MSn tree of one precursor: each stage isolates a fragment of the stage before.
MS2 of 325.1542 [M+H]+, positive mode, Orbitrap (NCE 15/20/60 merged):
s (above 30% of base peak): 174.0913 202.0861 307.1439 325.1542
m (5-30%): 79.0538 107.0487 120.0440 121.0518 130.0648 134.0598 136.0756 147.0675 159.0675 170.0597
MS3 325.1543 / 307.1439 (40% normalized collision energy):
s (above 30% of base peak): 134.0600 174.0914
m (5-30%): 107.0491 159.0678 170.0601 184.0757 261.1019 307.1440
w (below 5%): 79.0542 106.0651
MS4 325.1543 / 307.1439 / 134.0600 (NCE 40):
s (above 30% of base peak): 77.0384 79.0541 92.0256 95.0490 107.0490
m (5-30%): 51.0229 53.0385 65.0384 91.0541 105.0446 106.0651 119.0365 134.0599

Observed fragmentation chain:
C19H21N2O3+, minus H2O gives C19H19N2O2+, minus C11H11NO gives C8H8NO+
Formula: C19H20N2O3
Name: 4,5-bis(2-methoxyanilino)-2-cyclopenten-1-one
Smiles: COc1ccccc1NC1C=CC(=O)C1Nc1ccccc1OC
